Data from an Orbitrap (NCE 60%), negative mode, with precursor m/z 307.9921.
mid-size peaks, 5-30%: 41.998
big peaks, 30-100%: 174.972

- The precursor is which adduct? [M-H]-
- Formula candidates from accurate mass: C11H13Cl2NO3S (+0.2 ppm), C8H11Cl2F2NO5 (+3.7 ppm), C7H11ClF2NO6P (+4.3 ppm); 33 CHNOPSFCl formulas within 5 ppm
- Composition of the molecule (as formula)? C11H13Cl2NO3S
- Assigned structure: Cc1ccc(Cl)c(S(=O)(=O)NC(=O)C(C)C)c1Cl
